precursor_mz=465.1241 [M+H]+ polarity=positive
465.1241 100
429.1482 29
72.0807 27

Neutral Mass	464.1151
Candidate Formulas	C15H28Cl2F2N6S2 (+1.3 ppm), C17H22F2N4O7S (-1.9 ppm), C18H18ClF5N6O (+3.8 ppm), C11H20F4N10O2S2 (+4.3 ppm); 189 CHNOPSFCl formulas within 5 ppm
Formula	C18H18ClF5N6O
Precursor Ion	C18H19ClF5N6O+
Class	Diazines / Pyrimidines and pyrimidine derivatives
Groups	secondary amine; benzene ring; pyrimidine; trifluoromethyl; aryl fluoride; aryl chloride
Smiles	CNCCCOc1cc(F)c(-c2c(Cl)nc3ncnn3c2NC(C)C(F)(F)F)c(F)c1
Name	Cevipabulin
Instrument	Orbitrap ID-X
Collision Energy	20% (normalized)
